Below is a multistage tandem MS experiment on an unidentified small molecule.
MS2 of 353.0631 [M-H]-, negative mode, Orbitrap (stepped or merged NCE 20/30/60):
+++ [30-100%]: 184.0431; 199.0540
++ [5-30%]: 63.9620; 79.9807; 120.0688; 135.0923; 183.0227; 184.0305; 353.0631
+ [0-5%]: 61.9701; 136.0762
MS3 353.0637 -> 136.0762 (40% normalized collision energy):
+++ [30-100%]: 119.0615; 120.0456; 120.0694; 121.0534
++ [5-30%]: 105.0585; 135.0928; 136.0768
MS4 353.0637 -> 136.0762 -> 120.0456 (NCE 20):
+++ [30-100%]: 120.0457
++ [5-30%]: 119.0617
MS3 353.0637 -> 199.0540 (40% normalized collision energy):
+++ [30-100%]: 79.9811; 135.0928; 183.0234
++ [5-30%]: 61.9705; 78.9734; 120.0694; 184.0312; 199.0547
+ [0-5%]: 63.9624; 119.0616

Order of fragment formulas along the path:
C15H17N2O4S2- -(C7H6O2S)-> C8H11N2O2S-
formula	C15H18N2O4S2
smiles	CN(C)c1cccc(S(=O)(=O)NC(CC(=O)O)c2cccs2)c1
